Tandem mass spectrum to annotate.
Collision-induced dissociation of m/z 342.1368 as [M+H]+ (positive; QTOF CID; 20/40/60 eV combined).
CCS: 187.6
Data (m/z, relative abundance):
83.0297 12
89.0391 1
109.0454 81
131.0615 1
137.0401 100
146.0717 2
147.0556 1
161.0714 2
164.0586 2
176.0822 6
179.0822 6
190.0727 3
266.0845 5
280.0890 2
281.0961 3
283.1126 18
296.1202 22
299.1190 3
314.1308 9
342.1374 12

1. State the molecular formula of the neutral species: C17H16FN5O2
2. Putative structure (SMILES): Cc1ccc(F)cc1C(=O)Nc1ccc(OC)c(-n2nnnc2C)c1
